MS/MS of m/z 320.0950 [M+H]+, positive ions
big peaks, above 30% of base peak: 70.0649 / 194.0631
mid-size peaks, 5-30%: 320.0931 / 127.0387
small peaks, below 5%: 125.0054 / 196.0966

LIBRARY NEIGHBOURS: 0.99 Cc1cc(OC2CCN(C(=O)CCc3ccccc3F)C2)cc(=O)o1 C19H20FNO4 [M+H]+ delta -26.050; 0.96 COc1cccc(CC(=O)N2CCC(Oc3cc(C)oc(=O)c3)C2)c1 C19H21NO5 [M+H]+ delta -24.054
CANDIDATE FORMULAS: C16H17NO4S (-0.3 ppm), C10H18N5O3PS (+2.9 ppm), C11H12F3N5O3 (-4.7 ppm); 31 CHNOPSFCl formulas within 5 ppm
FORMULA: C16H17NO4S
SMILES: Cc1cc(OC2CCN(C(=O)Cc3cccs3)C2)cc(=O)o1
INSTRUMENT: Orbitrap ID-X
COLLISION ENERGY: 20% (normalized)
